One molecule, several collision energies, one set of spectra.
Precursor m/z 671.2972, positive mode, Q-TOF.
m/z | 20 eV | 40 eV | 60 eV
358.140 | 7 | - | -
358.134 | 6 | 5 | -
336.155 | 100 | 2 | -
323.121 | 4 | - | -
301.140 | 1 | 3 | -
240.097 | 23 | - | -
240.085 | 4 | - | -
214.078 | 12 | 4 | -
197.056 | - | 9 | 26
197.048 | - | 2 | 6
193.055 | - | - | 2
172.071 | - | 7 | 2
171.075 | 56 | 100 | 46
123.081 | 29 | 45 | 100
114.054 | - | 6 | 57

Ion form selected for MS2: [2M+H]+. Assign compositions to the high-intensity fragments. 171.075 C5H10F3N2O+; 114.054 C5H8NO2+. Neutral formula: C14H20F3N3O3. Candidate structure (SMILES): Cc1cc(C(C)NC(=O)NCC(=O)N(C)CC(F)(F)F)c(C)o1.
